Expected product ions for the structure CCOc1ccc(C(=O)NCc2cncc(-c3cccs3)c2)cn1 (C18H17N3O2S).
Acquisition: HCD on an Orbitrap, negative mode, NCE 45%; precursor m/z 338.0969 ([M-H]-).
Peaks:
tall (> 30 %): 76.0186 / 94.0292 / 160.0218 / 215.0275 | medium (5–30 %): 41.9980 / 93.0213 / 121.0161 / 267.0601 / 338.0954
